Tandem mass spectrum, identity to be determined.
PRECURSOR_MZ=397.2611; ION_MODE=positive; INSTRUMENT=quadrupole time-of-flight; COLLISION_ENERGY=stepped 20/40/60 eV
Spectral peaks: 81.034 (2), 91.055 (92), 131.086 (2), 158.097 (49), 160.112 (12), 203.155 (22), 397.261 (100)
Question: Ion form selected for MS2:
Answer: [M+H]+
Question: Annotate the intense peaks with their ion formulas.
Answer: 203.155 C13H19N2+; 160.112 C11H14N+; 158.097 C11H12N+; 91.055 C7H7+
Question: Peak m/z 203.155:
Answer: C13H19N2+
Question: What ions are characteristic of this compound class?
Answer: 91.055 = benzyl/tropylium
Question: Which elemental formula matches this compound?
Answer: C23H32N4O2
Question: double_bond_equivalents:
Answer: 10
Question: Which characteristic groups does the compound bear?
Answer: amide; tertiary amine; benzene ring; piperazine; pyrrolidine; furan
Question: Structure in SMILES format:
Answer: N1(C(=O)CN(C)C2CCN(Cc3ccccc3)C2)CCN(Cc2ccco2)CC1
Question: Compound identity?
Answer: 2-[(1-benzylpyrrolidin-3-yl)(methyl)amino]-1-{4-[(furan-2-yl)methyl]piperazin-1-yl}ethan-1-one
